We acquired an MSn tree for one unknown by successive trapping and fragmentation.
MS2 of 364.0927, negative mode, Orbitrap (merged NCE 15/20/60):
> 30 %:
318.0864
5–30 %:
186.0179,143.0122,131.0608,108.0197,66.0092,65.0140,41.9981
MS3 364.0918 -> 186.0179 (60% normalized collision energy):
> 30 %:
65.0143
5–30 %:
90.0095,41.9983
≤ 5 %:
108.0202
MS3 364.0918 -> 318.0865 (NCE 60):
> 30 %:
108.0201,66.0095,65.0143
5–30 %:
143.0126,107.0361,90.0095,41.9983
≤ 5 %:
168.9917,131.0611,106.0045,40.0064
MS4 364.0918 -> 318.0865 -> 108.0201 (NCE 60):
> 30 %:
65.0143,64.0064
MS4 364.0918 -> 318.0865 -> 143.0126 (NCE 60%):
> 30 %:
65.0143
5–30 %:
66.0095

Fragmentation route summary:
C14H15ClN7O3- -(C9H10N2O2)-> C5H5ClN5O-
C14H15ClN7O3- -(CH2O2)-> C13H13ClN7O- -(C9H9N3O)-> C4H4ClN4-
- Selected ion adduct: [M+HCOO]-
- MolecularFormula: C13H14ClN7O
- Chemotaxonomic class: Diazines / Pyrazines
- Best-matching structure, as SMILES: NC(=NCc1ccccc1)NC(=O)c1nc(Cl)c(N)nc1N
- Exam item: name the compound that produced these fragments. Benzamil
